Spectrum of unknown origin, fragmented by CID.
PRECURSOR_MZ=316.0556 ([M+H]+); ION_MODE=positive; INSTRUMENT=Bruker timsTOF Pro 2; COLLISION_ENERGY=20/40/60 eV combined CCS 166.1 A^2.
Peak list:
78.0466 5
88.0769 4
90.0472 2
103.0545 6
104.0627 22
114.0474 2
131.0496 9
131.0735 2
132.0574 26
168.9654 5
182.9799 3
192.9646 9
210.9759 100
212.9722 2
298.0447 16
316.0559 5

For [M+H]+ the neutral molecule weighs 316.0556 - 1.0073 = 315.0483.
Allowing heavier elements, C13H18BrNO3 fits at +4.2 ppm (RDBE 5).
MS2 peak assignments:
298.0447 C13H17BrNO2+, loss of water (H2O)
210.9759 C9H8BrO+, loss of C4H11NO2
192.9646 C9H6Br+, loss of C4H13NO3
132.0574 C9H8O+, loss of C4H11BrNO2
104.0627 C8H8+, loss of C5H11BrNO3
Which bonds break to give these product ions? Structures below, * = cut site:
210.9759 *C(=O)c1cc(Br)ccc1CC
132.0574 *C(=O)c1cc(*)ccc1CC
104.0627 *c1ccc(CC)c(*)c1
The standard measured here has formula C13H18BrNO3 and structure CCc1ccc(Br)cc1C(=O)NC(C)(CO)CO.
